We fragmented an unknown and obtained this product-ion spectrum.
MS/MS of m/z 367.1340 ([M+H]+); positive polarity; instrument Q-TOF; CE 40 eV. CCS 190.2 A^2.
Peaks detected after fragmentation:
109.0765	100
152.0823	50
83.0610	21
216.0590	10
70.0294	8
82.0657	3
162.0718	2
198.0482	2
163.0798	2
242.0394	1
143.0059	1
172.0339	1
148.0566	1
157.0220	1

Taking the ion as [M+H]+, the neutral mass is 367.1340 - 1.0073 = 366.1267 Da.
Formula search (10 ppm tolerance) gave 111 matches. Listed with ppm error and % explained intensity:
C13H21F2N4O4P -0.3 ppm, 100%
C12H17F3N6O4 +1.1 ppm, 100%
C17H20ClFN4O2 +2.3 ppm, 99%
C10H22N8O3S2 +3.0 ppm, 100%
Coverage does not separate C17H20ClFN4O2 from C12H17F3N6O4; the formula is C17H20ClFN4O2 (+2.3 ppm, RDBE 9).
MS2 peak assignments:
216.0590 C10H12ClFNO+, loss of C7H9N3O
152.0823 C7H10N3O+, loss of C10H11ClFNO
109.0765 C6H9N2+, loss of C11H12ClFN2O2
83.0610 C4H7N2+, loss of C13H14ClFN2O2
70.0294 C3H4NO+, loss of C14H17ClFN3O
Assigned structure CC(NC(=O)N1CCOC(c2ccc(F)cc2Cl)C1)c1cnn(C)c1; molecular formula C17H20ClFN4O2.
